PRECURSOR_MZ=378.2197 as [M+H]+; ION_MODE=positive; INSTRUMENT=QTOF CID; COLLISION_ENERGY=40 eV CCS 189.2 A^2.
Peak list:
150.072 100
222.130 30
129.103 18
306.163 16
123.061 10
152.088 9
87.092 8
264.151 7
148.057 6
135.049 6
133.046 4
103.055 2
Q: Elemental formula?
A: C20H28FN3O3
Q: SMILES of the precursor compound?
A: CC(=O)N1CCN(C(=O)CN2CC(c3cccc(F)c3)OCC2(C)C)CC1
